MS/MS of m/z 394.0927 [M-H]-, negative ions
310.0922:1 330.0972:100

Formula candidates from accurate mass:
C19H19F2NO4S (-0.8 ppm), C17H22ClN5S2 (-1.4 ppm), C18H17F3N3O2P (-2.7 ppm), C14H17N7O5S (-3.1 ppm), C18H22Cl2F3NO (-7.8 ppm); 163 CHNOPSFCl formulas within 10 ppm
What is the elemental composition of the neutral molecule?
C19H19F2NO4S
Peak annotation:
330.0972 C18H17FNO2S-
Can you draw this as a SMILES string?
Cc1ccc(S(=O)(=O)N2CCC(C(=O)O)(c3ccccc3)CC2)c(F)c1F
Which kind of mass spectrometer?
Bruker timsTOF Pro 2
Collision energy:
20 eV
CCS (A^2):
200.9
